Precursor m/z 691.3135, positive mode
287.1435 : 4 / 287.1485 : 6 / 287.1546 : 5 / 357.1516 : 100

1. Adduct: [2M+Na]+
2. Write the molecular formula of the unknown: C14H21F3N4O2
3. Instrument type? Bruker timsTOF Pro 2
4. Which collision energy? 60 eV
5. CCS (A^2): 261.1
